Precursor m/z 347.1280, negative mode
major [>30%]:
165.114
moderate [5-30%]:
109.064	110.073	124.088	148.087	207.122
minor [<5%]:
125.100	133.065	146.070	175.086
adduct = [M-H]-
formula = C17H21ClN4O2
smiles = CCc1nnc2n1CC(NC(=O)COCc1ccccc1Cl)CC2
name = 2-[(2-chlorophenyl)methoxy]-N-{3-ethyl-5H,6H,7H,8H-[1,2,4]triazolo[4,3-a]pyridin-6-yl}acetamide
instrument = Bruker timsTOF Pro 2
collision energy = 40 eV
ccs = 186.3
